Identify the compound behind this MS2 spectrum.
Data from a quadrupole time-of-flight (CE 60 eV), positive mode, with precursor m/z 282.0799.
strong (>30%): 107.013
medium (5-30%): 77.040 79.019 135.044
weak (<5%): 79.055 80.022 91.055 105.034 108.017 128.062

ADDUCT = [M+H-H2O]+
FORMULA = C13H17NO5S
SMILES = O=S(=O)(NCC1(O)CCC1)c1ccc2c(c1)OCCO2
